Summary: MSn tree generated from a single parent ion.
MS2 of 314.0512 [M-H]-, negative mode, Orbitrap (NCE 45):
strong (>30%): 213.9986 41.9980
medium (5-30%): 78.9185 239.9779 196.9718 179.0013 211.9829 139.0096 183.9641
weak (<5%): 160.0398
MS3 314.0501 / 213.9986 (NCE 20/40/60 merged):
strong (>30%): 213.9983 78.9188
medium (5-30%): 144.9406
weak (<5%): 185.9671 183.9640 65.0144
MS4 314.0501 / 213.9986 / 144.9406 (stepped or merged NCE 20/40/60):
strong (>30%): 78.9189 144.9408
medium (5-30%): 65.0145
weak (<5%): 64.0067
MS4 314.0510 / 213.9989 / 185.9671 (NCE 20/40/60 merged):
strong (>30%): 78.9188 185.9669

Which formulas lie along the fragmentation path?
C12H17BrN3O2-, minus C5H8O2 gives C7H9BrN3-, minus C4H7N gives C3H2BrN2-
C12H17BrN3O2-, minus C5H8O2 gives C7H9BrN3-, minus C2H4 gives C5H5BrN3-
Question: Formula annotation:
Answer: C12H18BrN3O2
Question: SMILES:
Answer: CC(C)(C)OC(=O)N1CCCC1c1ncc(Br)[nH]1
